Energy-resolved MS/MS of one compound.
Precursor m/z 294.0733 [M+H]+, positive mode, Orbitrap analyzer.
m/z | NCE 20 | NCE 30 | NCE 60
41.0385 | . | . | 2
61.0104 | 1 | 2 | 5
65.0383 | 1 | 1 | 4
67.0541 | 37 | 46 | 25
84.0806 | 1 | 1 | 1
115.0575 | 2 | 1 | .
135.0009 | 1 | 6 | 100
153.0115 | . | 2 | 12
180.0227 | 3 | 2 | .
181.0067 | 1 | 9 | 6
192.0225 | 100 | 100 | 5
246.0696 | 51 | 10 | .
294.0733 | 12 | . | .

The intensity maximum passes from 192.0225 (C8H6N3OS+) at low energy to 135.0009 (C6H3N2S+) at high energy.
{"fragments": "246.0696 C12H12N3OS+; 192.0225 C8H6N3OS+; 135.0009 C6H3N2S+; 67.0541 C5H7+", "formula": "C13H15N3OS2", "smiles": "CSCC1CCCN1C(=O)c1ncnc2sccc12"}
